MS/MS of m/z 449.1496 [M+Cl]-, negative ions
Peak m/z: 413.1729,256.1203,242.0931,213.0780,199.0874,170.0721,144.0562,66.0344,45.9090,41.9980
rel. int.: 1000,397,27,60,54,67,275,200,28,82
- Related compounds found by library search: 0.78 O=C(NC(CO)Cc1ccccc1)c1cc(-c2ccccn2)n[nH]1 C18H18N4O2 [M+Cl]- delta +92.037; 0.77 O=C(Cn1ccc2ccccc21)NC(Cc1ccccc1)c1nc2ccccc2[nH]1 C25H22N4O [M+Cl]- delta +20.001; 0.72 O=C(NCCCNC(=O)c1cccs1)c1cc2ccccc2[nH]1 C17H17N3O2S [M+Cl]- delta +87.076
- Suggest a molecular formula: C23H22N6O2
- Write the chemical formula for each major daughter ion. 413.1729 C23H21N6O2-; 256.1203 C13H14N5O-; 213.0780 C11H9N4O-; 199.0874 C12H11N2O-; 144.0562 C8H6N3-; 66.0344 C4H4N-; 41.9980 CNO-
- What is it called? 2-(1H-INDOL-3-YL)-1-{4-[5-(PYRIDIN-4-YL)-1H-PYRAZOLE-3-CARBONYL]PIPERAZIN-1-YL}ETHAN-1-ONE
- Top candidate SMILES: O=C(Cc1c[nH]c2ccccc12)N1CCN(C(=O)c2cc(-c3ccncc3)n[nH]2)CC1
- Instrument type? Orbitrap ID-X, MSn scans merged into one pseudo-MS2
- Collision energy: stepped or merged NCE 15/20/40/60
